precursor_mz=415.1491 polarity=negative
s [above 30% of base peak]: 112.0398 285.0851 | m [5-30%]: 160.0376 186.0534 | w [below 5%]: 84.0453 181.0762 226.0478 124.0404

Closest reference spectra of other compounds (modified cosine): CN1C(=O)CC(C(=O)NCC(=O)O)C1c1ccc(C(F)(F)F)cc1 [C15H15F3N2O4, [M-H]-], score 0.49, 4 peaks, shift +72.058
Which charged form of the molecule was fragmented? [M+HCOO]-
Monoisotopic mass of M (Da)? 370.1504
What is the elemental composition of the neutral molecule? C18H21F3N2O3
Best-matching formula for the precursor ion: C19H22F3N2O5-
Best-matching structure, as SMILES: O=C(CC1(O)CCCC1)NC1CCN(c2ccccc2C(F)(F)F)C1=O
Instrument: Bruker timsTOF Pro 2
Which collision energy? 40 eV
Collision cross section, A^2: 192.1
